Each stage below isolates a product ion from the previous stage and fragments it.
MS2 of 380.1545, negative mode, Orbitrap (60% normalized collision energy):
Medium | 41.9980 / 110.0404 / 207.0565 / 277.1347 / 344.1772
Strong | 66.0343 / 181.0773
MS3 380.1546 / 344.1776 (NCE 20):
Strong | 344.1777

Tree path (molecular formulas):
C19H24ClFN3O2-, minus ClH gives C19H23FN3O2-
{"adduct": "[M+Cl]-", "formula": "C19H24FN3O2", "smiles": "CC(C)CC(C(=O)Nc1ccc(F)c(C(=O)N(C)C)c1)n1cccc1"}
